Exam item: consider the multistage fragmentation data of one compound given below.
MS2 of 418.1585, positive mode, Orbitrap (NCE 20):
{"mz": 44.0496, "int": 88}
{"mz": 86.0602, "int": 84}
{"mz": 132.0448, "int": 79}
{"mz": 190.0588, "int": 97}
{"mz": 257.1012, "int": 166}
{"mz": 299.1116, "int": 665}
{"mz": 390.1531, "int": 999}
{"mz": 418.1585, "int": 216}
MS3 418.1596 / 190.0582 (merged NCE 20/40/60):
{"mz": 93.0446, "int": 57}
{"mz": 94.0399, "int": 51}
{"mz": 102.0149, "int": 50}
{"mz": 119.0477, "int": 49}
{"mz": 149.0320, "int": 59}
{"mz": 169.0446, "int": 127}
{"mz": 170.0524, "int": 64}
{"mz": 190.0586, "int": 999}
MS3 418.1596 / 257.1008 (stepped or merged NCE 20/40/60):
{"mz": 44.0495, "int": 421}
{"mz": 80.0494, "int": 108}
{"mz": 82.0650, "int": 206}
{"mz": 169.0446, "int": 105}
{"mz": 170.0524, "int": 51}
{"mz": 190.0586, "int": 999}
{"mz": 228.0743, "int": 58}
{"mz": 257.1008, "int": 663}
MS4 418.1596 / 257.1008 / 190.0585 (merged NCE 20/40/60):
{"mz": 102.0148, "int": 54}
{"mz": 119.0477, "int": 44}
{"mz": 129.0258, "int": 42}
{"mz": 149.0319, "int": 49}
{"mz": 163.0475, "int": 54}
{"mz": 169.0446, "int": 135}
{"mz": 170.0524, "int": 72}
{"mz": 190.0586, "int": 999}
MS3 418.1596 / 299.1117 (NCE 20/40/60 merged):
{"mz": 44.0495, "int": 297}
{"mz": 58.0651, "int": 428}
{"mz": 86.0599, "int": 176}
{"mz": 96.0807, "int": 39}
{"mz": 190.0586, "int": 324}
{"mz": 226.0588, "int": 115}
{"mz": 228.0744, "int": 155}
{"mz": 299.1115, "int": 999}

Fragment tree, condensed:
C19H19F3N7O+, minus C12H12N4O gives C7H7F3N3+
C19H19F3N7O+, minus C8H7N3O gives C11H12F3N4+, minus C4H5N gives C7H7F3N3+
C19H19F3N7O+, minus C6H5N3 gives C13H14F3N4O+
What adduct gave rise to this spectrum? [M+H]+
So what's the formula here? C19H18F3N7O
Top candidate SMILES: O=C(Cn1nnc2ccccc21)N1CC2CN(c3nccc(C(F)(F)F)n3)CC2C1
